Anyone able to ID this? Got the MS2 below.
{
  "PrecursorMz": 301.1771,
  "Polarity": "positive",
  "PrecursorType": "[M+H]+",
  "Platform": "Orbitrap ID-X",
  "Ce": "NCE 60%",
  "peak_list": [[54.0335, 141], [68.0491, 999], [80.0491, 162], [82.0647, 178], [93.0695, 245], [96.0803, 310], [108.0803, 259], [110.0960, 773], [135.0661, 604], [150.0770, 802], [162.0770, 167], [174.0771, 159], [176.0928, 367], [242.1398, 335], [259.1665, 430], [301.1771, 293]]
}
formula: C15H20N6O
groups: amide; aniline nitrogen; pyrrolidine
smiles: CC(=O)N1CC2CC(C)N(c3ccc4nnc(C)n4n3)C2C1
name: 1-(2-methyl-1-{3-methyl-[1,2,4]triazolo[4,3-b]pyridazin-6-yl}-octahydropyrrolo[2,3-c]pyrrol-5-yl)ethan-1-one
